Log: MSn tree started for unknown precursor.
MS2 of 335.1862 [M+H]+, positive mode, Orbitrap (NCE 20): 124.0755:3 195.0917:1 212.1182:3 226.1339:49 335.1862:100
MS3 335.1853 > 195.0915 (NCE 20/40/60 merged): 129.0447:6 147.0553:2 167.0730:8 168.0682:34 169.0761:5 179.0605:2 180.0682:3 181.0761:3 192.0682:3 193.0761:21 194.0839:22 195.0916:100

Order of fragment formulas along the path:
C20H23N4O+ -(C7H12N2O)-> C13H11N2+
Q: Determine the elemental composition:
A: C20H22N4O
Q: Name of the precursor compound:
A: 2-{1-[(5-cyclopropyl-1,2-oxazol-3-yl)methyl]piperidin-4-yl}-1,8-naphthyridine
Q: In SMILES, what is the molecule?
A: c1cnc2nc(C3CCN(Cc4cc(C5CC5)on4)CC3)ccc2c1
